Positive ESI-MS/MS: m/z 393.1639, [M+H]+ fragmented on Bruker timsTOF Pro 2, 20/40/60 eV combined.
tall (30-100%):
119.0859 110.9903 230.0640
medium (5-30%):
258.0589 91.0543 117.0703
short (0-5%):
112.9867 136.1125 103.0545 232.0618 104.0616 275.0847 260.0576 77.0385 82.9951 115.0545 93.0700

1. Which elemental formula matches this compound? C23H24N2O2S
2. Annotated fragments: 230.0640 C13H12NOS+; 119.0859 C9H11+; 110.9903 C5H3OS+
3. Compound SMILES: Cc1cccc(C(C)NC(=O)C(Cc2ccccc2)NC(=O)c2cccs2)c1
4. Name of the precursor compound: N-[(1S)-1-(3-methylphenyl)ethyl]-3-phenyl-2-[(thiophen-2-yl)formamido]propanamide
